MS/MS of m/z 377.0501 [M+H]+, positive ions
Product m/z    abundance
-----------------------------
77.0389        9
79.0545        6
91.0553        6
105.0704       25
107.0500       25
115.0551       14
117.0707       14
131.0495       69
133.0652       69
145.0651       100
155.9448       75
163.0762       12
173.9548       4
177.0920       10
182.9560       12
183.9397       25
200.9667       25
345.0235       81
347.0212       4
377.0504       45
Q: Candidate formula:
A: C17H17BrN2O3
Q: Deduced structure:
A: COCC1(NC(=O)c2ncccc2Br)COc2ccccc2C1
Q: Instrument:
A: Bruker timsTOF Pro 2
Q: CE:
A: 20/40/60 eV combined
Q: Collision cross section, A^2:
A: 173.9
